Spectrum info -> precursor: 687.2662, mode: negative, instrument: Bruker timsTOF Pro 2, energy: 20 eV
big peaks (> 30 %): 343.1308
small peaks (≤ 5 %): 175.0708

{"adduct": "[2M-H]-", "formula": "C18H20N2O5", "smiles": "CC(O)(CNC(=O)CNC(=O)Cc1cccc2ccccc12)C(=O)O"}
